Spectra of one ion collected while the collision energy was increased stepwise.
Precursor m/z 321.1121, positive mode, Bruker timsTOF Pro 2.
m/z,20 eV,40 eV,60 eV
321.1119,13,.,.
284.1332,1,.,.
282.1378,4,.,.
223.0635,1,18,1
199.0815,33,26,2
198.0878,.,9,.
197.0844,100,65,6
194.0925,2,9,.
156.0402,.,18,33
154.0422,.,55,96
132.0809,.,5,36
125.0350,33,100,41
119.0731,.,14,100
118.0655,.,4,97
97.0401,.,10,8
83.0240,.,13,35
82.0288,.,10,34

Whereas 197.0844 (C10H14ClN2+) is the most intense fragment under gentle conditions, 119.0731 (C8H9N+) prevails under harsh ones.
In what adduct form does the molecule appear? [M+H]+
Which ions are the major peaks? 223.0635 C11H12ClN2O+; 197.0844 C10H14ClN2+; 154.0422 C8H9ClN+; 132.0809 C9H10N+; 125.0350 C5H5N2O2+; 119.0731 C8H9N+; 118.0655 C8H8N+; 83.0240 C3H3N2O+
Deduce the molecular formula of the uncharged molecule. C15H17ClN4O2
What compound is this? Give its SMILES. Cc1nnc(CC(=O)N2CCN(c3cccc(Cl)c3)CC2)o1
What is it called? 1-[4-(3-chlorophenyl)piperazin-1-yl]-2-(5-methyl-1,3,4-oxadiazol-2-yl)ethan-1-one
